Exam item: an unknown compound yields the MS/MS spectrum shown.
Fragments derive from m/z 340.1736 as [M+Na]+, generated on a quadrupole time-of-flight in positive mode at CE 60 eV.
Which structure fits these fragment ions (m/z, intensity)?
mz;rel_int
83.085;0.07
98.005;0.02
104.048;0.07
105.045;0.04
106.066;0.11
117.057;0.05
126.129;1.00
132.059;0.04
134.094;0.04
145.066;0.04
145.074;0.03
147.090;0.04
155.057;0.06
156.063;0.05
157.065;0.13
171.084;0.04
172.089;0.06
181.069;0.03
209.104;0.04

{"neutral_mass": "317.1852", "precursor_ion": "C16H23N5NaO2+", "fragments": "126.129 C8H16N+; 106.066 C7H8N+; 105.045 C6H5N2+; 104.048 C5H7NNa+; 83.085 C6H11+", "formula": "C16H23N5O2", "rdbe": "8", "groups": "amide; alcohol; tertiary amine; pyridine; imidazole", "smiles": "CC(CO)N1CCCN(C(=O)c2cnc3c(c2)ncn3C)CC1"}
